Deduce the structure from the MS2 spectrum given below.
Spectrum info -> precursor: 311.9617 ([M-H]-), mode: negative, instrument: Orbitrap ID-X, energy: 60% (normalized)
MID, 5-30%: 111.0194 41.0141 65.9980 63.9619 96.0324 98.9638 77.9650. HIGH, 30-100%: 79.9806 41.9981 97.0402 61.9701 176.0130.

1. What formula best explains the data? C8H9Cl2N3O4S
2. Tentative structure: Cc1onc(N)c1S(=O)(=O)NC(=O)C1CC1(Cl)Cl
